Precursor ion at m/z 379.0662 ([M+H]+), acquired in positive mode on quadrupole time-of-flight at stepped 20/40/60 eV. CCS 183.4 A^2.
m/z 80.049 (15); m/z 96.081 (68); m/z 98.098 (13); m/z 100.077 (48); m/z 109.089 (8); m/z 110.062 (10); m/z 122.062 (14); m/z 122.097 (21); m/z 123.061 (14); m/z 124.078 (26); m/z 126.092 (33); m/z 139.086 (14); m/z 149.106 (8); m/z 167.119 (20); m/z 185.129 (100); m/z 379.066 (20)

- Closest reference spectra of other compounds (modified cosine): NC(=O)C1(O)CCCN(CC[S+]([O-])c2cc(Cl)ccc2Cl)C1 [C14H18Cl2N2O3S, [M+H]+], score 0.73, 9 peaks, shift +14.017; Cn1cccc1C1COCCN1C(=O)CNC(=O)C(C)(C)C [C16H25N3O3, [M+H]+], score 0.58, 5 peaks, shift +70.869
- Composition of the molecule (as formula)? C15H20Cl2N2O3S
- PRECURSOR_FORMULA: C15H21Cl2N2O3S+
- Which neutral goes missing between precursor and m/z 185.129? C6H4Cl2OS
- 2D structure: NC(=O)CC1(O)CCCN(CCS(=O)c2cc(Cl)ccc2Cl)C1
